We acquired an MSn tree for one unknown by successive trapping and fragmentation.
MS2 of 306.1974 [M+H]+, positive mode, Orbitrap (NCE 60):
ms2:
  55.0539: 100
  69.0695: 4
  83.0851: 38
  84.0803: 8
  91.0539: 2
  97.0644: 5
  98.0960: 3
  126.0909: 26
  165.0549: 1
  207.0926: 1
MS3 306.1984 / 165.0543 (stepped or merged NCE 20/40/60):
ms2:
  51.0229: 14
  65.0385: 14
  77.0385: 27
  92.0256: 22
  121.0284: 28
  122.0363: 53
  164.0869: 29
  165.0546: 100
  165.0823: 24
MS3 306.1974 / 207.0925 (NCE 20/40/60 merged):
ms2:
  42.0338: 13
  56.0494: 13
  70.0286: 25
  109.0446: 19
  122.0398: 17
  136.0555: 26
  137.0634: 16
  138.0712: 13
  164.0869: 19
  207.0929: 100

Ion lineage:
C17H25FN3O+, minus C6H13N gives C11H12FN2O+
FORMULA: C17H24FN3O
SMILES: CC1CCN(C(=O)N2CCN(c3ccc(F)cc3)CC2)CC1
